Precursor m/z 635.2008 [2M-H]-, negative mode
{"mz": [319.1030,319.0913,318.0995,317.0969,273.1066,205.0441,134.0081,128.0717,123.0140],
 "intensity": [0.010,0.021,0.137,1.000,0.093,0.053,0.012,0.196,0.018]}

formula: C16H18N2O3S
smiles: CC1(C(=O)O)CCN(C(=O)CCc2nc3ccccc3s2)C1
name: 1-[3-(1,3-benzothiazol-2-yl)propanoyl]-3-methylpyrrolidine-3-carboxylic acid
instrument: Bruker timsTOF Pro 2
collision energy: stepped 20/40/60 eV
ccs: 240.7
